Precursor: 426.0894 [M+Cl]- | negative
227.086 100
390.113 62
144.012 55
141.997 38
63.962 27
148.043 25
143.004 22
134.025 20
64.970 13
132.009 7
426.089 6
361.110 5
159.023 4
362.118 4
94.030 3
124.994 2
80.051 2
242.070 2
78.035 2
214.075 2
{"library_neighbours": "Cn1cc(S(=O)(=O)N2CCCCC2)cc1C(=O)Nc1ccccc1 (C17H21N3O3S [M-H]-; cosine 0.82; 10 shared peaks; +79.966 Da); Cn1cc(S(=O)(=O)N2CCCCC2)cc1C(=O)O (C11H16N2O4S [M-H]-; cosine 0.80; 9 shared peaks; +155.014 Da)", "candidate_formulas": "C18H21N3O5S (-0.5 ppm), C12H19F5N5O2P (+0.9 ppm), C16H23FNO7P (+1.0 ppm); 68 CHNOPSFCl formulas within 5 ppm", "formula": "C18H21N3O5S", "smiles": "Cn1cc(S(=O)(=O)N2CCCCC2)cc1C(=O)Nc1ccc2c(c1)OCO2", "instrument": "Orbitrap ID-X, MSn scans merged into one pseudo-MS2", "collision_energy": "merged NCE 15/20/40/60"}
